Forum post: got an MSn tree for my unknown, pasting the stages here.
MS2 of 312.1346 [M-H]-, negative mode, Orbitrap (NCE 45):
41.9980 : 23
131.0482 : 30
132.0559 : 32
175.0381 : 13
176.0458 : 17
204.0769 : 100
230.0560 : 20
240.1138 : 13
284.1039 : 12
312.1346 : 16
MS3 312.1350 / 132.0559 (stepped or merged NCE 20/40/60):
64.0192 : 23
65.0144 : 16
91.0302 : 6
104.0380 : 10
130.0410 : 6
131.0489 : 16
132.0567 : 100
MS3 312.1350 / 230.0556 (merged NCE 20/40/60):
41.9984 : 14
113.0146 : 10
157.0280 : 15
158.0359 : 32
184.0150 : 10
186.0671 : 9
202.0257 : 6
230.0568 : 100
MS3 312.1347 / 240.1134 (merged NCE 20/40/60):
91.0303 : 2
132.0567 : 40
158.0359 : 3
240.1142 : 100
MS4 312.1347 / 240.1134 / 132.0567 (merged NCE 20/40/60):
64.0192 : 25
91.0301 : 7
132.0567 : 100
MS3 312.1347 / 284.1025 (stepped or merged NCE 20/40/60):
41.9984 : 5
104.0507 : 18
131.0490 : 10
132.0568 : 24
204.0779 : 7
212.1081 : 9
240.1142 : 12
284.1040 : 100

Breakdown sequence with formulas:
C17H18N3O3-, minus C10H12O3 gives C7H6N3-
C17H18N3O3-, minus C6H10 gives C11H8N3O3-
C17H18N3O3-, minus C3H4O2 gives C14H14N3O-, minus C7H8O gives C7H6N3-
C17H18N3O3-, minus C2H4 gives C15H14N3O3-
formula: C17H19N3O3
smiles: CCOC(=O)c1cnn2ccc(NC(=O)C3CC=CCC3)cc12
